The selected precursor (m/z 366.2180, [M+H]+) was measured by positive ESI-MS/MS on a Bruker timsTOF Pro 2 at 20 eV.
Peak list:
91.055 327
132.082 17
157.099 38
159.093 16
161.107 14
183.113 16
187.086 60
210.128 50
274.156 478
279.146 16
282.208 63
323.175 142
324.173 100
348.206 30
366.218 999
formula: C22H27N3O2
groups: amide, aniline nitrogen, benzene ring, piperazine
smiles: CC(C)N(Cc1ccccc1)C(=O)C(=O)N1CCN(c2ccccc2)CC1
